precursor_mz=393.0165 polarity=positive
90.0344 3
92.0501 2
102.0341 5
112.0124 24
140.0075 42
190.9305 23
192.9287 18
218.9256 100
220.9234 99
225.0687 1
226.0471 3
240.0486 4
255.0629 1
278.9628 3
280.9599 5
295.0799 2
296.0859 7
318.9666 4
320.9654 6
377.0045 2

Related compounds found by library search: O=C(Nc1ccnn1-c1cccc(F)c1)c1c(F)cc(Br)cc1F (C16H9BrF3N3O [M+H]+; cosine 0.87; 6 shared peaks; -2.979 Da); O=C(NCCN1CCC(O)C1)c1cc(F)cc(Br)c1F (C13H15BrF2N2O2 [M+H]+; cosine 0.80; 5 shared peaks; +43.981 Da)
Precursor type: [M+H]+
Proposed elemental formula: C16H11BrF2N4O
Give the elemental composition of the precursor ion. C16H12BrF2N4O+
Which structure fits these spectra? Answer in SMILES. Cc1nc(NC(=O)c2c(F)cc(Br)cc2F)n(-c2ccccc2)n1
Instrument: Bruker timsTOF Pro 2
Collision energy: 60 eV
CCS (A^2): 177.6
